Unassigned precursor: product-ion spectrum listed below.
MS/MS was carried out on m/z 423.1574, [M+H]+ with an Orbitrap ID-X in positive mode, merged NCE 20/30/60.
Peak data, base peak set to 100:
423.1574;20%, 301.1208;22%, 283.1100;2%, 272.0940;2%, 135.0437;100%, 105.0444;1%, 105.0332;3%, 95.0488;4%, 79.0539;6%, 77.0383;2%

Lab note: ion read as [M+H]+, so M = 423.1574 - 1.0073 = 422.1501 Da.
Formula: C21H19FN6O3, -0.3 ppm, RDBE 15 (one of 100 candidates at 5 ppm).
Observed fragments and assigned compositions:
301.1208 C14H14FN6O+, loss of C7H6O2
135.0437 C8H7O2+, loss of C13H13FN6O; methylenedioxybenzyl or methoxybenzoyl
95.0488 C6H7O+, loss of C15H13FN6O2
79.0539 C6H7+, loss of C15H13FN6O3
The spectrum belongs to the C21H19FN6O3 compound OCCNc1nc(NCc2ccc3c(c2)OCO3)nc2c1cnn2-c1ccc(F)cc1.
Caveat: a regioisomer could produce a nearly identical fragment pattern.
